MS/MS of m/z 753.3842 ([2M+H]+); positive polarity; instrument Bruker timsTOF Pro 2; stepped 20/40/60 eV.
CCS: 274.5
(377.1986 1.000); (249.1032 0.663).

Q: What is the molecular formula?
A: C22H24N4O2
Q: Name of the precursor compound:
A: 1-[1-(2,5-dimethylphenyl)-1H-1,3-benzodiazole-5-carbonyl]-7-methyl-1,4-diazepan-5-one
Q: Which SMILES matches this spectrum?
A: Cc1ccc(C)c(-n2cnc3cc(C(=O)N4CCNC(=O)CC4C)ccc32)c1
